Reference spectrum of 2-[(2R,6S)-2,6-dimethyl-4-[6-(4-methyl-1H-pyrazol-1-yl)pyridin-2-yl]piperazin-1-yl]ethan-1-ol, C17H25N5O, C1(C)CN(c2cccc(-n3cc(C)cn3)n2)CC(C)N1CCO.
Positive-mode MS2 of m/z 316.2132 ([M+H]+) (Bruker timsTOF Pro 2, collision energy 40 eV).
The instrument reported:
215.1295 ... 999
199.0985 ... 483
255.1610 ... 349
174.0904 ... 337
102.0915 ... 332
84.0809 ... 195
187.0995 ... 142
158.0742 ... 98
213.1130 ... 96
133.0760 ... 91
214.1203 ... 79
229.1452 ... 70
188.1102 ... 63
132.0680 ... 53
173.0943 ... 51
Ion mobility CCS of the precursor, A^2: 170.7
